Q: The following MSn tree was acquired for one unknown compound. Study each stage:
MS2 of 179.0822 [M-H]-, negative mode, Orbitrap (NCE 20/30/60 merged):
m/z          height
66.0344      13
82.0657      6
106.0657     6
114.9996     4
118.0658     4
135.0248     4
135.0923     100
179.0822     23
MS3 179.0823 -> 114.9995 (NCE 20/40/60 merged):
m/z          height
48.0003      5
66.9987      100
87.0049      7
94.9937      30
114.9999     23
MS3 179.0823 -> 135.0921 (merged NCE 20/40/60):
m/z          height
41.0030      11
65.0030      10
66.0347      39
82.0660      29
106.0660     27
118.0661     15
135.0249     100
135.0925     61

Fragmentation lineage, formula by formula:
C9H11N2O2- -(CO2)-> C8H11N2-
Neutral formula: C9H12N2O2
Q: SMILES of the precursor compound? Cn1nc2c(c1C(=O)O)CCCC2
